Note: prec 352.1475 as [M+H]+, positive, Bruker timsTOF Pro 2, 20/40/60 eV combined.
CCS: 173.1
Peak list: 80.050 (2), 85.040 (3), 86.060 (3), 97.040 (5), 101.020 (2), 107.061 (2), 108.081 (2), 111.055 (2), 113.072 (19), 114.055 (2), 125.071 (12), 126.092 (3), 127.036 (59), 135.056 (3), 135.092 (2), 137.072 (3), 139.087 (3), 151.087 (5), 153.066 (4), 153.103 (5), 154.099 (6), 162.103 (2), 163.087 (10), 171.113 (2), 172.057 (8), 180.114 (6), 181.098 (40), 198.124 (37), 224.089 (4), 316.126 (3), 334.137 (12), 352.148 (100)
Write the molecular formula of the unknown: C17H19F2N3O3
Any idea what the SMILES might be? CCn1cc(OC2COCC2NC(=O)Cc2cc(F)ccc2F)cn1
